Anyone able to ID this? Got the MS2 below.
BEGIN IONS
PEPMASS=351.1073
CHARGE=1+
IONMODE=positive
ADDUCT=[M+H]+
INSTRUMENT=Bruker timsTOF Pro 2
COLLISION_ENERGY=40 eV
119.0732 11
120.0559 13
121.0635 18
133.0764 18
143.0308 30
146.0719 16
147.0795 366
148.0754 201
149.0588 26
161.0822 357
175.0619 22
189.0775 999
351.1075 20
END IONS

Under [M+H]+, neutral M equals 351.1073 - 1.0073 = 350.1000 Da.
Accurate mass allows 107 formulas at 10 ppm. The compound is C16H13F3N4O2 (+2.8 ppm, 11 rings plus double bonds).
Assign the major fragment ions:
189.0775 C9H9N4O+, loss of C7H5F3O
161.0822 C8H9N4+, loss of C8H5F3O2
143.0308 C7H5F2O+, loss of C9H9FN4O
Fragment-to-structure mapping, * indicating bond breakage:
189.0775 *CC(=O)Nc1cnc2[nH]nc(C)c2c1
Formula C16H13F3N4O2 - structure Cc1n[nH]c2ncc(NC(=O)COc3ccc(C(F)(F)F)cc3)cc12.
